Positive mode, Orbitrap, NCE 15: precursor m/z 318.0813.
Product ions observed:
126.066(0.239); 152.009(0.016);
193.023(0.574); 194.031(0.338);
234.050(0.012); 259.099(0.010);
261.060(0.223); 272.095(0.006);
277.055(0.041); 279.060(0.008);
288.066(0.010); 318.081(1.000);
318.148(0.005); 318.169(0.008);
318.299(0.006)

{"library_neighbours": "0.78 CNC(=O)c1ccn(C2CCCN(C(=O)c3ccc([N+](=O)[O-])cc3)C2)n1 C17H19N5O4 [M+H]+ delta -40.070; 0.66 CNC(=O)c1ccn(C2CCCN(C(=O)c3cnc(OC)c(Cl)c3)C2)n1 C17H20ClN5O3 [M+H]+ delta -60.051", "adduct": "[M+H]+", "formula": "C14H12FN5OS", "class": "Organoheterocyclic compounds > Azoles > Thiazoles", "smiles": "CC(=NNc1nc(-c2ccc(F)cc2)cs1)c1nonc1C"}
